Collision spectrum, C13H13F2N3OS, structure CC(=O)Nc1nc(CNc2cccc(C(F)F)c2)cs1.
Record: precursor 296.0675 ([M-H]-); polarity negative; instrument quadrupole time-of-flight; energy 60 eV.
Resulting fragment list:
83.0255 11
102.0349 100 C7H4N-
122.0410 13 C7H5FN-
142.0474 12 C7H6F2N-
CCS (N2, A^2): 172.0
